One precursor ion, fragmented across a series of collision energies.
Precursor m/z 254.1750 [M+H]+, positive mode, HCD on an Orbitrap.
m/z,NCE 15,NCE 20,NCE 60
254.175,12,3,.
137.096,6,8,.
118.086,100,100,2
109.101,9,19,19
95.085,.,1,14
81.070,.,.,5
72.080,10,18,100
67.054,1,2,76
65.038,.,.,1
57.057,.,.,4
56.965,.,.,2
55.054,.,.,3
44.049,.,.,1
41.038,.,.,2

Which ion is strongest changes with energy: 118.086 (C5H12NO2+) at the low end, 72.080 (C4H10N+) at the high end.
fragments	118.086 C5H12NO2+, 109.101 C8H13+, 95.085 C7H11+, 72.080 C4H10N+, 67.054 C5H7+
formula	C14H23NO3
smiles	CCC(C(=O)O)N(C)C(=O)CC1CC2CCC1C2
